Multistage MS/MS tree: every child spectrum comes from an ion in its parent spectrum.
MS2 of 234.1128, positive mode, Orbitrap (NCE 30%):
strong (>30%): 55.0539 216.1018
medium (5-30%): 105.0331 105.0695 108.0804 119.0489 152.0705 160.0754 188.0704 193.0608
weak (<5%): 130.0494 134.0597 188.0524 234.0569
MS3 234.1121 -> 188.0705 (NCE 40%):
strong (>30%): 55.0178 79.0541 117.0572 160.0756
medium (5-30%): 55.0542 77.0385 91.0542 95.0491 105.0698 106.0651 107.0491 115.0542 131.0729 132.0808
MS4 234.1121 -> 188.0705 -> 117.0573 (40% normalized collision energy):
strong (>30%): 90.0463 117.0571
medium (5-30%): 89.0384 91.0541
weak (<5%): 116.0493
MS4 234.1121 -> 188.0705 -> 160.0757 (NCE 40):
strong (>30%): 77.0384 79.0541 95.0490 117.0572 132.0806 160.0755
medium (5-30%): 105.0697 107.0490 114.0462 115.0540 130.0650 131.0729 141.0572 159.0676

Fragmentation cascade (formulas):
C13H16NO3+ -(C2H6O)-> C11H10NO2+ -(C3H3O2)-> C8H7N+
C13H16NO3+ -(C2H6O)-> C11H10NO2+ -(CO)-> C10H10NO+
Note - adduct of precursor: [M+H]+. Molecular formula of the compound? C13H15NO3. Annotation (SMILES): Cc1ccc(C(=O)O)cc1NC(=O)C1CCC1.
